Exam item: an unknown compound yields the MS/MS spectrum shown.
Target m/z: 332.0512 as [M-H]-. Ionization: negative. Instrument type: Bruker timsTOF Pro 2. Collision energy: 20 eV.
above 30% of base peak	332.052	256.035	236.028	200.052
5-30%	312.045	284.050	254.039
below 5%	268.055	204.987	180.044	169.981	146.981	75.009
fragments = 312.045 C14H12ClFNO4-, 284.050 C13H12ClFNO3-, 256.035 C12H9ClF2NO-, 254.039 C12H10ClFNO2-, 236.028 C12H8ClFNO-
formula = C14H14ClF2NO4
smiles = COCC1(C(=O)O)CCCN1C(=O)c1ccc(F)c(Cl)c1F
